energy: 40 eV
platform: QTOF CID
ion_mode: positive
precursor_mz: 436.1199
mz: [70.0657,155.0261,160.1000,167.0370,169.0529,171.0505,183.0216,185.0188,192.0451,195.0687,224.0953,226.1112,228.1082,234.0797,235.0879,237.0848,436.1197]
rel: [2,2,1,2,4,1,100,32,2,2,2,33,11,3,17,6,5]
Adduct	[M+H]+
Formula	C21H23Cl2N3O3
Smiles	CN1CCN(c2ccc(Cl)cc2NC(=O)Cc2cc(Cl)c3c(c2)OCCO3)CC1
